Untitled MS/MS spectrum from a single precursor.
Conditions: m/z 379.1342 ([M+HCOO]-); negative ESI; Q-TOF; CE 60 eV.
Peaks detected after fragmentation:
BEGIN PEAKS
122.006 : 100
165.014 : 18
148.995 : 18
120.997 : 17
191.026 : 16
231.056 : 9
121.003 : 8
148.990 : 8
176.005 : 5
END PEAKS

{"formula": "C17H22N2O3S", "smiles": "CCOC1CC(NC(=O)c2cc3sccc3[nH]2)C12CCOCC2"}
